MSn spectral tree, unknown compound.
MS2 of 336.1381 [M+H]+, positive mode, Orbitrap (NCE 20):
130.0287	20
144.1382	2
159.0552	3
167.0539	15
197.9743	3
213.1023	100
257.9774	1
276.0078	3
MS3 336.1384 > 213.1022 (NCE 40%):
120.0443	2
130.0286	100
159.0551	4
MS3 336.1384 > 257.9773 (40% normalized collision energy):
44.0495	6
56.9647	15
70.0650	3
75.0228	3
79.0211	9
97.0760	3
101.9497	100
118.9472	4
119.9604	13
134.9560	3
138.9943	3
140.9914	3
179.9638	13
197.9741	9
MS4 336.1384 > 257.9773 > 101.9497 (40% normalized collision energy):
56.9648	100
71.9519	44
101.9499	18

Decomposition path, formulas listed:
C16H22N3O3S+ -(C3H9NO2S)-> C13H13N2O+
Question: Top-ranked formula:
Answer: C16H21N3O3S
Question: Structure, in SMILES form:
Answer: CCS(=O)(=O)N(C)C1CCN(C(=O)c2cccc(C#N)c2)CC1
